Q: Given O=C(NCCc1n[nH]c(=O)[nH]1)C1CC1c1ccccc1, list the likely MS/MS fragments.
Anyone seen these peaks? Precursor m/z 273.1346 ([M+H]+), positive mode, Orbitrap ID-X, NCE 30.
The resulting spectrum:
100.0505 | 2 C3H6N3O+
112.0505 | 7 C4H6N3O+
117.0699 | 27 C9H9+
129.0771 | 21 C4H9N4O+
145.0648 | 100 C10H9O+
155.0603 | 8
